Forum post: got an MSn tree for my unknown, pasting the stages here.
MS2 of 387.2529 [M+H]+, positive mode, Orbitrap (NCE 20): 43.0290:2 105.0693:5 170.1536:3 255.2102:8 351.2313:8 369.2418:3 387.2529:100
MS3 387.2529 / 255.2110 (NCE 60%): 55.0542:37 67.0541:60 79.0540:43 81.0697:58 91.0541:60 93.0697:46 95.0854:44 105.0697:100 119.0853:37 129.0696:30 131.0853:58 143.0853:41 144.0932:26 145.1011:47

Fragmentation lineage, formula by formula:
C24H35O4+, minus C5H8O4 gives C19H27+
1. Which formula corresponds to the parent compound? C24H34O4
2. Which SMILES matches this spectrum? CC12CCC(O)CC1CCC1C2CCC2(C)C(c3ccc(=O)oc3)CCC12O
3. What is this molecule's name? bufalin
